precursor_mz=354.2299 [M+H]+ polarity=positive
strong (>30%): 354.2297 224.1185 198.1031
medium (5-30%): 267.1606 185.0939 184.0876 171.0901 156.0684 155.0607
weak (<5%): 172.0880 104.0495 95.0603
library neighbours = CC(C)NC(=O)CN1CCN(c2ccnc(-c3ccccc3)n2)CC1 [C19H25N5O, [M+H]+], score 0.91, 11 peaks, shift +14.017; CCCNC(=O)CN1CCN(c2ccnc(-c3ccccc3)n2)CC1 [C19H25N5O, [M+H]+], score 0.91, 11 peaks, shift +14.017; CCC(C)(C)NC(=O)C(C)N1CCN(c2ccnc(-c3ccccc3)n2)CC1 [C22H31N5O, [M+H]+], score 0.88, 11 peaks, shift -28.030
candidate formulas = C20H27N5O (+3.0 ppm), C16H32FNO6 (+3.6 ppm), C12H31N7O3S (+4.9 ppm), C15H27F4N5 (+6.7 ppm); 22 CHNOPSFCl formulas within 10 ppm
formula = C20H27N5O
fragments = 267.1606 C16H19N4+; 224.1185 C14H14N3+; 198.1031 C12H12N3+
groups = amide; tertiary amine; benzene ring; piperazine; pyrimidine
smiles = CCCNC(=O)C(C)N1CCN(c2ccnc(-c3ccccc3)n2)CC1
instrument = Bruker timsTOF Pro 2
collision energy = 20/40/60 eV combined
ccs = 196.2
